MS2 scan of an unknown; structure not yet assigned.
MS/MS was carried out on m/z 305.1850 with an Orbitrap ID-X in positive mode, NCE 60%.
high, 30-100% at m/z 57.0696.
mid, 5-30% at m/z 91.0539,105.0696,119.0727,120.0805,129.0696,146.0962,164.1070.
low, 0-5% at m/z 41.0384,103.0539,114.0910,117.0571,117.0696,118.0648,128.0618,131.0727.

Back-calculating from [M+H]+, 305.1850 - 1.0073 yields a neutral mass of 304.1777 Da.
Only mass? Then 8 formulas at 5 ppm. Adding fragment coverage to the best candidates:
C11H25N6O2P +0.2 ppm, 85%
C10H21FN8O2 +1.9 ppm, 87%
C17H24N2O3 -3.2 ppm, 100%
C15H23F3N2O +4.9 ppm, 84%
On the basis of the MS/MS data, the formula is C17H24N2O3 (-3.2 ppm; 7 rings and double bonds).
Going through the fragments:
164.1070 C10H14NO+, loss of C7H11NO2
146.0962 C10H12N+, loss of C7H13NO3
129.0696 C10H9+, loss of C7H16N2O3
120.0805 C8H10N+, loss of C9H15NO3
119.0727 C8H9N+, loss of C9H16NO3
118.0648 C8H8N+, loss of C9H17NO3
105.0696 C8H9+, loss of C9H16N2O3
91.0539 C7H7+, loss of C10H18N2O3; benzyl/tropylium
57.0696 C4H9+, loss of C13H16N2O3; butyl cation
Result: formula C17H24N2O3, SMILES CC(C)(C)C(=O)NCC(=O)N1CCOC(c2ccccc2)C1
